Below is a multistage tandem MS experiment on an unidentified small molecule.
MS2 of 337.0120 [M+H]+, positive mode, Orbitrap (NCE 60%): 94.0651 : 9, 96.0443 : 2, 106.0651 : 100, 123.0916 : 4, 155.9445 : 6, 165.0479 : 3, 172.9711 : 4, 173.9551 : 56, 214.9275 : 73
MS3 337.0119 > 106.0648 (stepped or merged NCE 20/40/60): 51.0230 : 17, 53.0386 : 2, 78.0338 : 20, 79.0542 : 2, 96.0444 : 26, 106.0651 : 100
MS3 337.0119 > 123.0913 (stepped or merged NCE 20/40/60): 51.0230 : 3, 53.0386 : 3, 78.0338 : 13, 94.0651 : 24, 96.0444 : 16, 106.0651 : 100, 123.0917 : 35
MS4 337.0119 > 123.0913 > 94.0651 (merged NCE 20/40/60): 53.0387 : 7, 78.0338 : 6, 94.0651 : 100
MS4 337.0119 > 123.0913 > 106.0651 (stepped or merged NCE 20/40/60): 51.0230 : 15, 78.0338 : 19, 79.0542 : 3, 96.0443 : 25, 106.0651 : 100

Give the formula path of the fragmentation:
C13H14BrN4S+ -(C6H6BrN3S)-> C7H8N+
formula	C13H13BrN4S
smiles	SC(=NCCc1ccccn1)Nc1ccc(Br)cn1
